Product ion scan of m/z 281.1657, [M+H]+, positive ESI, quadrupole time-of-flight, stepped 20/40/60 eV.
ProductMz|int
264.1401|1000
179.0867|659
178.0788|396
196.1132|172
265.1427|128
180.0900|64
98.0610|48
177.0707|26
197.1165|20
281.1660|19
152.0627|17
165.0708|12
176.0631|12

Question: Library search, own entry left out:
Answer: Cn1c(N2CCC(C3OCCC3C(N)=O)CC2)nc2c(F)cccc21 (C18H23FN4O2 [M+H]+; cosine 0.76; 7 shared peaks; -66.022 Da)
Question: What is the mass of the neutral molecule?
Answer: 280.1576
Question: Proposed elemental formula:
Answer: C18H20N2O
Question: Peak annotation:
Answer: 264.1401 C18H18NO+, 196.1132 C14H14N+, 179.0867 C14H11+, 178.0788 C14H10+, 98.0610 C5H8NO+
Question: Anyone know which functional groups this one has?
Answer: amide, primary amine, benzene ring
Question: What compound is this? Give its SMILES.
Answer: NCCCC(=O)N1Cc2ccccc2-c2ccccc2C1
